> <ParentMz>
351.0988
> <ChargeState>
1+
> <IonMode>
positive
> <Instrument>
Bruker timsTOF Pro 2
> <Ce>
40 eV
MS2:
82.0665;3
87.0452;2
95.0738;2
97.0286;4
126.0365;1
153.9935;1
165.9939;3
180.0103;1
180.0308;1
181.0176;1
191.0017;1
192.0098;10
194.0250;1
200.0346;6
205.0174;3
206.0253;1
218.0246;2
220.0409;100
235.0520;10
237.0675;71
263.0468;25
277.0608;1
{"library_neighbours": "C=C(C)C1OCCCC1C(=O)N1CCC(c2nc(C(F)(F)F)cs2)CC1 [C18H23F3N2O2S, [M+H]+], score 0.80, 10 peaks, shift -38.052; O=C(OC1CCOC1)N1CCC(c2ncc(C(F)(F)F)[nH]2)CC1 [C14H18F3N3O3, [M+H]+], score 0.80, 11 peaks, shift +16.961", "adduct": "[M+H]+", "neutral_mass": "350.0912", "formula": "C14H17F3N2O3S", "fragments": "263.0468 C10H10F3N2OS+, 97.0286 C5H5O2+", "smiles": "O=C(N1CCC(c2nc(C(F)(F)F)cs2)CC1)C1(O)CCOC1", "name": "3-{4-[4-(trifluoromethyl)-1,3-thiazol-2-yl]piperidine-1-carbonyl}oxolan-3-ol"}
